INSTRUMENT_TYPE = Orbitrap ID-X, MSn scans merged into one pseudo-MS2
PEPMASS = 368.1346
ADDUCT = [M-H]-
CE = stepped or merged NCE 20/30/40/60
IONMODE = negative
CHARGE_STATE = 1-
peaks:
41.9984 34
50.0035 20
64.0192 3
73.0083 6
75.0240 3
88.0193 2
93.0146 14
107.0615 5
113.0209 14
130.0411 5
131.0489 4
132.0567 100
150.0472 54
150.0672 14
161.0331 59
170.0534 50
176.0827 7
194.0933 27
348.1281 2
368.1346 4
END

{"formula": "C16H18F3N5O2", "groups": "amide, pyrazole, trifluoromethyl", "smiles": "CC1Cc2c(C(=O)N3CCc4[nH]nc(C(F)(F)F)c4C3)n[nH]c2C(C)O1"}
